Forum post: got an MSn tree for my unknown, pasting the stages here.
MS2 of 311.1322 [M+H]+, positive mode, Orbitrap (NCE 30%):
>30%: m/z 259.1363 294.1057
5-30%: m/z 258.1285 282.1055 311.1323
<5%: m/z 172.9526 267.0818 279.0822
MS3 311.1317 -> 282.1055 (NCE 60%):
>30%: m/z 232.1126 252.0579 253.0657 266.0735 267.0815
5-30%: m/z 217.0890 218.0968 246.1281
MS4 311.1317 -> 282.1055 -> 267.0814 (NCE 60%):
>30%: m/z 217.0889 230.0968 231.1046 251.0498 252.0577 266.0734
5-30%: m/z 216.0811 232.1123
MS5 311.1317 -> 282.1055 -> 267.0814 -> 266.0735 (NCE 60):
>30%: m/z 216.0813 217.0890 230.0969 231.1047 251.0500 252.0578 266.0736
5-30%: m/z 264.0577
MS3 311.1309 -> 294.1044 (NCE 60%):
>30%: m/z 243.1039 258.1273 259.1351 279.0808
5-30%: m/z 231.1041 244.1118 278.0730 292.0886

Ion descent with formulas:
C19H20ClN2+ -(CH3N)-> C18H17ClN+ -(CH3)-> C17H14ClN+ -(H)-> C17H13ClN+
C19H20ClN2+ -(H3N)-> C19H17ClN+
Write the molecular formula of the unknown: C19H19ClN2
Class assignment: Organoheterocyclic compounds > Benzocycloheptapyridines
SMILES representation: Clc1ccc2c(c1)CCc1cccnc1C2=C1CCNCC1
So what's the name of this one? Desloratadine
